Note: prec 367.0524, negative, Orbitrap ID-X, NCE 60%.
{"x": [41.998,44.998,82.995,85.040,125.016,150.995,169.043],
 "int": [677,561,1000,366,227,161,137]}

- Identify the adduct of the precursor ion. [M+HCOO]-
- Proposed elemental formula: C15H15ClN2O2S
- Determine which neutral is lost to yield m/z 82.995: C12H13ClN2O4
- Enter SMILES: O=C(Cc1ccc(Cl)cc1)NCCNC(=O)c1cccs1
